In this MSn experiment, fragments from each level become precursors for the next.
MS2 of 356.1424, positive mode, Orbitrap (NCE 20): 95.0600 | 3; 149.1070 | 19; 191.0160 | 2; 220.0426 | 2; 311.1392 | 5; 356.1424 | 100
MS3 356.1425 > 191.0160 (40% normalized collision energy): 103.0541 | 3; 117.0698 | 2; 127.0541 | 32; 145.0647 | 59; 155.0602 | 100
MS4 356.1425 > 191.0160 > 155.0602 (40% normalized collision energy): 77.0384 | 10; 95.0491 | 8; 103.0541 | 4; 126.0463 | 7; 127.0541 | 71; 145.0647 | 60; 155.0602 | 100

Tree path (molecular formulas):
C19H22N3O2S+ -(C9H15N3)-> C10H7O2S+
Ionization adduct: [M+H]+
Give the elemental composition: C19H21N3O2S
SMILES: Cn1cc(C2CCCN(S(=O)(=O)c3cccc4ccccc34)C2)cn1
